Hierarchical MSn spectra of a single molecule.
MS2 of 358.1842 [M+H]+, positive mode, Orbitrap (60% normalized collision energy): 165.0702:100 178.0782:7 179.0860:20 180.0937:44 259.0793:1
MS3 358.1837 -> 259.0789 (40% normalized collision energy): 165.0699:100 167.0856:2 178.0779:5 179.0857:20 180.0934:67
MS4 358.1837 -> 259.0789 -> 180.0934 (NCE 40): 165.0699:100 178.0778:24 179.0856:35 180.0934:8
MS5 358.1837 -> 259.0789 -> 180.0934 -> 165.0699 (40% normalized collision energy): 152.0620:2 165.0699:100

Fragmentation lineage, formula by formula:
C21H28NO2S+ -(C6H13N)-> C15H15O2S+ -(CH3O2S)-> C14H12+ -(CH3)-> C13H9+
Question: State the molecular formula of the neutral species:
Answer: C21H27NO2S
Question: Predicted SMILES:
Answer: Cc1ccc(C(NC2CCCCC2)c2cccc(S(C)(=O)=O)c2)cc1
Question: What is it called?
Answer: N-[(3-methanesulfonylphenyl)(4-methylphenyl)methyl]cyclohexanamine
